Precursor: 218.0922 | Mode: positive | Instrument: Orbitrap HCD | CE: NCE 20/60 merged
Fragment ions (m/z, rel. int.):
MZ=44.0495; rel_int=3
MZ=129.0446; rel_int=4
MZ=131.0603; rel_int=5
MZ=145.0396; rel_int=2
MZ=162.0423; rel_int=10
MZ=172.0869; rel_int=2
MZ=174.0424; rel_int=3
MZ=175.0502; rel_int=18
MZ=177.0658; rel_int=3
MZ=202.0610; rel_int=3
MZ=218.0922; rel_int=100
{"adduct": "[M+H]+", "formula": "C11H11N3O2", "smiles": "CN(C)c1ncnc2cc(C(=O)O)ccc12", "name": "4-(dimethylamino)quinazoline-7-carboxylic acid"}
